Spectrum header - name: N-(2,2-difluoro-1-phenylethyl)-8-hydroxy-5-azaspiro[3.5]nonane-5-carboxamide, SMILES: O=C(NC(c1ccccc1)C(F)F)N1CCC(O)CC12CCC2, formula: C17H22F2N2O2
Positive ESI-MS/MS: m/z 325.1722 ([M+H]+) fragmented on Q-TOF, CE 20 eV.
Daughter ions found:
dominant, > 30 %: 124.1127	307.1624	142.1234	325.1730	168.1026	107.0862
intermediate, 5–30 %: 257.1106	150.0919	201.0842	79.0553	213.0842	158.0780	74.0611	95.0860
minor, ≤ 5 %: 141.0513	96.0811
